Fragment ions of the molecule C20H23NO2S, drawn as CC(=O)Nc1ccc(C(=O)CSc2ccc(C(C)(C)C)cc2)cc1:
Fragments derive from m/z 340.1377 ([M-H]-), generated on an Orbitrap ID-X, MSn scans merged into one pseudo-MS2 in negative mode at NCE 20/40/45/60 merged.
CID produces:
质荷比  相对强度
41.0031  12
41.9984  16
92.0505  17
132.0453  26
133.0117  10
147.0686  46
149.0431  44
150.0508  20
160.0399  31
165.0740  52
175.0631  16
340.1374  100
